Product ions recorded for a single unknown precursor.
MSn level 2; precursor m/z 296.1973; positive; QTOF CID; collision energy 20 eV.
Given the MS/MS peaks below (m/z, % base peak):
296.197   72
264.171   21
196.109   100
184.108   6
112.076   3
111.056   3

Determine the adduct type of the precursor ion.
[M+H]+
Precursor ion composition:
C15H26N3O3+
Annotated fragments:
264.171 C14H22N3O2+; 196.109 C9H14N3O2+; 184.108 C8H14N3O2+; 112.076 C6H10NO+
Q: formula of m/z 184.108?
C8H14N3O2+
Which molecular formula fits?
C15H25N3O3
Anyone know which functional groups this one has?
methoxy, tertiary amine, morpholine
Suggested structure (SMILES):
COC1(CCN2CC(C)OC(c3nnc(C)o3)C2)CCC1
Compound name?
(2R,6R)-4-[2-(1-methoxycyclobutyl)ethyl]-2-methyl-6-(5-methyl-1,3,4-oxadiazol-2-yl)morpholine
